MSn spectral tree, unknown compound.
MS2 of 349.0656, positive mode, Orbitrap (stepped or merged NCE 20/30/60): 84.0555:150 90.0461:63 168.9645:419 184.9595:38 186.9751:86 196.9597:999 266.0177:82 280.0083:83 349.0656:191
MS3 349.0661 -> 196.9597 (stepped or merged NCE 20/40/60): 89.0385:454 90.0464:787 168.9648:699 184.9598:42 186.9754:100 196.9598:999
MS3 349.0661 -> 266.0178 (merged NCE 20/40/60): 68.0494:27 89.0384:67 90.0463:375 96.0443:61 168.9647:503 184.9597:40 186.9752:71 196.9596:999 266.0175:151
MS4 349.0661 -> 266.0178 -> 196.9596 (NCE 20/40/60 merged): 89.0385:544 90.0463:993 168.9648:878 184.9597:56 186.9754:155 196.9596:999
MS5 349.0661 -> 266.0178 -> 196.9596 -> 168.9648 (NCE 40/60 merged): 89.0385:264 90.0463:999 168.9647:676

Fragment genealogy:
C15H18BrN4O+ -(C7H12N4)-> C8H6BrO+
C15H18BrN4O+ -(C3H5N3)-> C12H13BrNO+ -(C4H7N)-> C8H6BrO+ -(CO)-> C7H6Br+
1. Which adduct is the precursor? [M+H]+
2. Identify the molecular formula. C15H17BrN4O
3. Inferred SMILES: Cc1ccc(Br)cc1C(=O)N1CCCC1c1nncn1C
